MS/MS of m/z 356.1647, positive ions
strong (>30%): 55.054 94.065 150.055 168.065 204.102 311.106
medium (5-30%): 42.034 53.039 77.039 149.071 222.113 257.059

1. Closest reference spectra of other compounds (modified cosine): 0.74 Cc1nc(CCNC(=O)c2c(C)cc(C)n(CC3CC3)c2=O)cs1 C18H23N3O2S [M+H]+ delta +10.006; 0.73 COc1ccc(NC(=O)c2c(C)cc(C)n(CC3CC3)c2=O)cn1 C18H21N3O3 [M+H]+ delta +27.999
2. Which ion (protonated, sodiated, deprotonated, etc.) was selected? [M+H]+
3. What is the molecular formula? C16H25N3O4S
4. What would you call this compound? 1-(cyclopropylmethyl)-N-[2-(dimethylsulfamoyl)ethyl]-4,6-dimethyl-2-oxo-1,2-dihydropyridine-3-carboxamide
5. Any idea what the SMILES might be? Cc1cc(C)n(CC2CC2)c(=O)c1C(=O)NCCS(=O)(=O)N(C)C
6. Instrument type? Orbitrap ID-X, MSn scans merged into one pseudo-MS2
7. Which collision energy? stepped or merged NCE 20/30/40/60
